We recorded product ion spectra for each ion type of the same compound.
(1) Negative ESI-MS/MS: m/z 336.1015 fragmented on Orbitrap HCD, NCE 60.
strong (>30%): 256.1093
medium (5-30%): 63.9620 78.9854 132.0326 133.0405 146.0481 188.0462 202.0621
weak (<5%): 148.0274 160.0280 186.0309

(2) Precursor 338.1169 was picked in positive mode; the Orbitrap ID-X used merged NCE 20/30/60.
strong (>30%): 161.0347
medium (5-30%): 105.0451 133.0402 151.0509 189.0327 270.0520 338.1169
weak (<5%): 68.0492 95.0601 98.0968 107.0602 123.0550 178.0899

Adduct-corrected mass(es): 337.1088 from 336.1015 as [M-H]-; 337.1096 from 338.1169 as [M+H]+.
Q: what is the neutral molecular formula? C15H19N3O4S. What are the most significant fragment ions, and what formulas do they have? from the [M+H]+ precursor, 161.0347 C8H5N2O2+; 133.0402 C7H5N2O+; 105.0451 C6H5N2+; 68.0492 C4H6N+. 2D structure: CS(=O)(=O)C1CCCN(C(=O)c2ccc3[nH]c(=O)[nH]c3c2)CC1.
